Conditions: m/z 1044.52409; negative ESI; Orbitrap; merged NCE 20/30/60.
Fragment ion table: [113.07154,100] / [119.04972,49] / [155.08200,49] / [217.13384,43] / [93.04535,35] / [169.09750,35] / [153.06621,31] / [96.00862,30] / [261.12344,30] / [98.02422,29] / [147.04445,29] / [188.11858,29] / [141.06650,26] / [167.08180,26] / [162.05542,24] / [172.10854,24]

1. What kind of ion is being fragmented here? [M-H]-
2. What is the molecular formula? C50H71N13O12
3. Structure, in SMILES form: C(N)(CC(=O)O)C(=O)NC(CCCN=C(N)N)C(=O)NC(C(=O)NC(Cc1ccc(O)cc1)C(=O)NC(C(=O)NC(Cc1cnc[nH]1)C(=O)N1CCCC1C(=O)NC(Cc1ccccc1)C(=O)O)C(C)CC)C(C)C
4. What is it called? Angiotensin ii
